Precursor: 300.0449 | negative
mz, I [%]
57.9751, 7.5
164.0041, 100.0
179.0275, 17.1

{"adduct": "[M-H]-", "candidate_formulas": "C14H11N3O3S (+0.2 ppm), C17H7F4N (+2.4 ppm), C8H17Cl2N5OS (-3.0 ppm); 27 CHNOPSFCl formulas within 5 ppm", "formula": "C14H11N3O3S", "precursor_ion": "C14H10N3O3S-", "rdbe": "11", "groups": "carboxylic acid, methoxy, benzene ring, pyridine, thiazole", "smiles": "COc1ccc2nc(Nc3ncccc3C(=O)O)sc2c1", "instrument": "Orbitrap ID-X", "collision_energy": "NCE 60%"}
